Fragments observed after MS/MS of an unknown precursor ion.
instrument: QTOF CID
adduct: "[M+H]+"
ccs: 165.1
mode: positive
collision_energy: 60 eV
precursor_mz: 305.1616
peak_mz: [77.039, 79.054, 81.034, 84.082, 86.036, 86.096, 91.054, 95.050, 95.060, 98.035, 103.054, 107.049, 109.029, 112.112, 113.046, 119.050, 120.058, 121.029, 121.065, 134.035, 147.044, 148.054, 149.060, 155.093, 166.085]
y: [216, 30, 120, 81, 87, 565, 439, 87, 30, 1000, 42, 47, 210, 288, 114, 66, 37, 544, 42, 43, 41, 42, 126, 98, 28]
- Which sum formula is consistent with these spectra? C15H20N4O3
- Structure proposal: CCCN(Cc1nc(=O)[nH][nH]1)CC1COc2ccccc2O1
